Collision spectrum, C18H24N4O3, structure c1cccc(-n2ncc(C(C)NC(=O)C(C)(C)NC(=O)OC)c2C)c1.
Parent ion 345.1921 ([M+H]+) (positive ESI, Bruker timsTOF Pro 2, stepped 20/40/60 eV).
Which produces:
<peaks>
77.039	3.9
116.071	5.4
118.066	7.9
143.072	4.1
144.074	4.6
158.095	2.7
159.092	9.8
169.077	4.0
170.084	2.6
185.108	100.0
</peaks>
